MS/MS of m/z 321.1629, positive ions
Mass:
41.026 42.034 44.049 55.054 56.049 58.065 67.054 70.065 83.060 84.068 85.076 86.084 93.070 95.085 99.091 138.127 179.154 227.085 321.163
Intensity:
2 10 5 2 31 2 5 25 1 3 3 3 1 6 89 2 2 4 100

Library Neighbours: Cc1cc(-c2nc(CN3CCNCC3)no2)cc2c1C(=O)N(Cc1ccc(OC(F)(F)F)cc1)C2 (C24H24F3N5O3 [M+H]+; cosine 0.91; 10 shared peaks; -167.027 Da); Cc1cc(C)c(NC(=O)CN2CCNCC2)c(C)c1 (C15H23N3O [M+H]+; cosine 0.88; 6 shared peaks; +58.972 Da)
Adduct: [M+H]+
Candidate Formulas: C16H26ClFO3 (+0.5 ppm), C17H24N2O2S (-0.7 ppm), C10H21FN8OS (+4.1 ppm); 15 CHNOPSFCl formulas within 5 ppm
Formula: C17H24N2O2S
Precursor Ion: C17H25N2O2S+
Rdbe: 7
Smiles: O=S(=O)(c1ccccc1)N1CCN(CC2CC=CCC2)CC1
Instrument: Orbitrap ID-X, MSn scans merged into one pseudo-MS2
Collision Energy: stepped or merged NCE 20/40/45/60
